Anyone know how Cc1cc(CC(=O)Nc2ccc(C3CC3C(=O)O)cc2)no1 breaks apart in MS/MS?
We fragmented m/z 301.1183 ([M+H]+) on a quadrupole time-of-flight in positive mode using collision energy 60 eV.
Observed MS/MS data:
strong (>30%): 93.058 [C6H7N+] 115.055 [C9H7+] 117.058 [C8H7N+]
medium (5-30%): 77.039 [C6H5+] 91.055 [C7H7+] 96.045 [C5H6NO+] 103.055 [C8H7+] 105.070 [C8H9+] 106.065 [C7H8N+] 119.073 [C8H9N+] 124.040 [C6H6NO2+] 130.066 [C9H8N+] 131.074 [C9H9N+] 132.080 [C9H10N+] 142.065 [C10H8N+]
weak (<5%): 79.055 [C6H7+] 119.049 [C8H7O+] 141.057 [C10H7N+] 143.073 [C10H9N+] 159.068 [C10H9NO+]
CCS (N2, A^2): 179.2
